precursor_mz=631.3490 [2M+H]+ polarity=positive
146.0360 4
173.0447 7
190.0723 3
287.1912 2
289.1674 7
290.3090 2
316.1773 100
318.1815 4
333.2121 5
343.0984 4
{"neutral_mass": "315.1695", "formula": "C16H21N5O2", "smiles": "COCC1(C)CCN(C(=O)c2ccc(-n3cncn3)nc2)CC1", "instrument": "Bruker timsTOF Pro 2", "collision_energy": "stepped 20/40/60 eV", "ccs": "253.9"}
